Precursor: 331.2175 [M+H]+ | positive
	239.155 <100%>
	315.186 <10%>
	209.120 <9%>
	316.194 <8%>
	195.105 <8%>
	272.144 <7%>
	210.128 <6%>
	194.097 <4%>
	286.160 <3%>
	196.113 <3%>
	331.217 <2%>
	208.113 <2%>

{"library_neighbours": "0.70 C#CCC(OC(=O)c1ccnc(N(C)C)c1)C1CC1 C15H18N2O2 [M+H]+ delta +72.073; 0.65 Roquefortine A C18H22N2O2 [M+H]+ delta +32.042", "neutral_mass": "330.2096", "formula": "C23H26N2", "class": "Triphenyl compounds", "smiles": "N(C)(C)c1ccc(C(c2ccccc2)c2ccc(N(C)C)cc2)cc1", "name": "Leucomalachite green", "instrument": "Orbitrap ID-X", "collision_energy": "NCE 45%"}
